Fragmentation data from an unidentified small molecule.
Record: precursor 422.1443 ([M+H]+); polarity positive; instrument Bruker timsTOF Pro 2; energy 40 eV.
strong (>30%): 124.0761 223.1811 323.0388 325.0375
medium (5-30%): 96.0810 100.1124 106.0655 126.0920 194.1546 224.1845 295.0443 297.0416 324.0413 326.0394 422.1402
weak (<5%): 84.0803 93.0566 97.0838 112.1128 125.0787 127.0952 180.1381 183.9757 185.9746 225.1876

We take [M+H]+, so the intact neutral weighs 422.1443 - 1.0073 = 421.1370 Da.
Elemental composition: C20H28BrN3O2, +1.3 ppm, RDBE 8.
Fragment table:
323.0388 C14H16BrN2O2+, loss of C6H13N
295.0443 C13H16BrN2O+, loss of C7H13NO
223.1811 C13H23N2O+, loss of C7H6BrNO
194.1546 C12H20NO+, loss of C8H9BrN2O
126.0920 C7H12NO+, loss of C13H17BrN2O
124.0761 C7H10NO+, loss of C13H19BrN2O
96.0810 C6H10N+, loss of C14H19BrN2O2
Annotation: O=C(CN1CCC(C(=O)N2CCCCCC2)CC1)Nc1cccc(Br)c1, C20H28BrN3O2
